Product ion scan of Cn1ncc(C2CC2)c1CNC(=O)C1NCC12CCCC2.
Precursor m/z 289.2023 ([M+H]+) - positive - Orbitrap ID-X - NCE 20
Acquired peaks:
mz[110.096]=8 C7H12N+;
mz[123.092]=6 C7H11N2+;
mz[135.091]=100 C8H11N2+;
mz[138.091]=3 C8H12NO+;
mz[152.118]=2 C8H14N3+;
mz[167.118]=23 C9H15N2O+;
mz[289.202]=6 C16H25N4O+
